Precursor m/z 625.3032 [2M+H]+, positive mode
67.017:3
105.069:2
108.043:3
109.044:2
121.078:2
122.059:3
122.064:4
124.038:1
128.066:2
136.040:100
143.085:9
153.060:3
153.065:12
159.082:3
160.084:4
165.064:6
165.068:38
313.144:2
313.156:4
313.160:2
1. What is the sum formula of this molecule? C18H20N2O3
2. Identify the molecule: 2-hydroxy-6-methyl-N-{[(2R,3S)-2-phenyloxolan-3-yl]methyl}pyridine-4-carboxamide
3. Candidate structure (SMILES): C1(CNC(=O)c2cc(C)nc(O)c2)CCOC1c1ccccc1
4. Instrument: Bruker timsTOF Pro 2
5. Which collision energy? 60 eV
6. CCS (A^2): 243.3
